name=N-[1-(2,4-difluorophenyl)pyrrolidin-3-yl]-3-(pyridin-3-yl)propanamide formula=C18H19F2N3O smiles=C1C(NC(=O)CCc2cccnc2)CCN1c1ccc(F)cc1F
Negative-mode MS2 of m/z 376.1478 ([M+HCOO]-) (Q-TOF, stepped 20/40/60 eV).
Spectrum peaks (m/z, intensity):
330.1425[1.00](C18H18F2N3O-) 177.0832[0.11](C10H10FN2-) 132.0447[0.09](C8H6NO-) 149.0714[0.05](C8H9N2O-)
CCS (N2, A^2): 187.9
